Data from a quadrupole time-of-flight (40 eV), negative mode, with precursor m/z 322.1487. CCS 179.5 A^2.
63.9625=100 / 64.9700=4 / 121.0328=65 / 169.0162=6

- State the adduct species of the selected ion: [M-H]-
- Formulas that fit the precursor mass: C15H19F2N5O (+0.6 ppm), C17H25NO3S (+1.4 ppm), C15H27F2NS2 (+2.1 ppm), C15H22FN5S (-6.2 ppm), C14H27Cl2N3O (+8.8 ppm); 28 CHNOPSFCl formulas within 10 ppm
- Provide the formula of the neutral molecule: C17H25NO3S
- Calculated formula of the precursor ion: C17H24NO3S-
- Seeing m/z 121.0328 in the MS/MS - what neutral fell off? C13H15NO
- Which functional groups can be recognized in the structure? amide, sulfone, benzene ring
- Annotated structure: CC(C)CS(=O)(=O)CCC(=O)NCC1(c2ccccc2)CC1
- Compound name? 3-(2-methylpropanesulfonyl)-N-[(1-phenylcyclopropyl)methyl]propanamide
